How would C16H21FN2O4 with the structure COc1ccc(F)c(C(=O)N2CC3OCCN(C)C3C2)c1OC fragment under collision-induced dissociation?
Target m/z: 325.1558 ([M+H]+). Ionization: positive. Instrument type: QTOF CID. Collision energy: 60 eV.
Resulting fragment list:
strong (>30%): 139.019 140.027
medium (5-30%): 110.017 122.017 138.012 167.015 168.023 183.046
Ion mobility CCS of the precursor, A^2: 175.9
